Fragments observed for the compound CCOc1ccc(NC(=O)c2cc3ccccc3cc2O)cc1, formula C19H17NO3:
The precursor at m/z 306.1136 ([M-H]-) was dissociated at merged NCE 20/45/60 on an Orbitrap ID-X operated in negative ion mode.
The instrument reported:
Major (> 30 %) | 306.1130 [C19H16NO3-], 277.0737 [C17H11NO3-], 107.0371 [C6H5NO-]
Moderate (5–30 %) | 142.0418 [C10H6O-], 134.0242 [C7H4NO2-], 233.0839 [C16H11NO-]
Minor (≤ 5 %) | 130.0418, 143.0497 [C10H7O-]
